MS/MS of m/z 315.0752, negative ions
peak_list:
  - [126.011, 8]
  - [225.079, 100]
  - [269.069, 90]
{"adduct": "[M+HCOO]-", "formula": "C12H15ClN2O3", "fragments": "269.069 C12H14ClN2O3-; 225.079 C11H14ClN2O-; 126.011 C6H5ClN-", "rdbe": "6", "smiles": "c1(C(=O)O)cc(NC(=O)NC(C)(C)C)ccc1Cl", "name": "5-[(tert-butylcarbamoyl)amino]-2-chlorobenzoic acid", "instrument": "Orbitrap ID-X", "collision_energy": "NCE 15%"}
